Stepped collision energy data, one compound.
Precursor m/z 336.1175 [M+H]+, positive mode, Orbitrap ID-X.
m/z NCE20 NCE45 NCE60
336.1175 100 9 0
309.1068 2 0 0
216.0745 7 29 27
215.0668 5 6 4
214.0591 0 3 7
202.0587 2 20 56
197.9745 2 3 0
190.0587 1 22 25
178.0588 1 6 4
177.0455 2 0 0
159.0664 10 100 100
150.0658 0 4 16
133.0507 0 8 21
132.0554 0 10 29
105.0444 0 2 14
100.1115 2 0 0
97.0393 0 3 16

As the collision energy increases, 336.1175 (C14H13F3N7+) gives way to 159.0664 (C8H7N4+) as the dominant ion.
Give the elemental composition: C14H12F3N7. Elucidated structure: CN(c1nccc(C(F)(F)F)n1)C1CN(c2nccnc2C#N)C1.
